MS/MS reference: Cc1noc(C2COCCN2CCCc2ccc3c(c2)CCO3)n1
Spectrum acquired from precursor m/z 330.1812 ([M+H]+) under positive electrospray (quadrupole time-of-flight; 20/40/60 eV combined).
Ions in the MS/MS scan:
m/z: 70.0657 | h: 0.02
m/z: 100.0762 | h: 1.00
m/z: 105.0703 | h: 0.03
m/z: 133.0653 | h: 0.21
m/z: 246.1495 | h: 0.73
m/z: 330.1815 | h: 0.05
Collision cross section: 174.1
